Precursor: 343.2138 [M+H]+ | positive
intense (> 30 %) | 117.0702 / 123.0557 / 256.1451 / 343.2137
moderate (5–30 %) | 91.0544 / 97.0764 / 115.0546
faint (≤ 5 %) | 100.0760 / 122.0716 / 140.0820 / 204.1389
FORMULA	C19H26N4O2
SMILES	Cc1cc(C(=O)NC(Cc2ccccc2)CN2CCOCC2)n(C)n1
INSTRUMENT	Bruker timsTOF Pro 2
COLLISION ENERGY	20/40/60 eV combined
CCS	186.7
